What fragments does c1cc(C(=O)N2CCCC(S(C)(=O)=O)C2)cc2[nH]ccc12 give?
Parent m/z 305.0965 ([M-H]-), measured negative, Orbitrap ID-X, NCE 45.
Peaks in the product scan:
{"msms": [[63.9620,0.31,"O2S-"],[78.9854,1.00,"CH3O2S-"],[115.0424,0.05,"C8H5N-"],[171.0558,0.10,"C10H7N2O-"],[185.0715,0.05,"C11H9N2O-"],[197.0714,0.03,"C12H9N2O-"],[225.1027,0.67,"C14H13N2O-"],[243.1132,0.03],[305.0960,0.05,"C15H17N2O3S-"]]}
